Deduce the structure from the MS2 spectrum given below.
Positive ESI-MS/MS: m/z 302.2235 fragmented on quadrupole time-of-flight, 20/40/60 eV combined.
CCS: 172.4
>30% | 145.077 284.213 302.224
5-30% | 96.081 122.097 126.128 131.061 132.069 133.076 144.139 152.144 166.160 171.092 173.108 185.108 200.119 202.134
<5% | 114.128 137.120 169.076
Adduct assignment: [M+H]+
Neutral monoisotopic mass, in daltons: 301.2154
What's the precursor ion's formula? C18H28N3O+
Fragmentation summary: 284.213 C18H26N3+; 185.108 C12H13N2+; 173.108 C11H13N2+; 171.092 C11H11N2+; 166.160 C11H20N+; 145.077 C9H9N2+; 126.128 C8H16N+; 122.097 C8H12N+
Molecular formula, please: C18H27N3O
Determine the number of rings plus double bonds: 7
Translate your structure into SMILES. CCC(O)(CC)CN1CCCC(c2nc3ccccc3[nH]2)C1
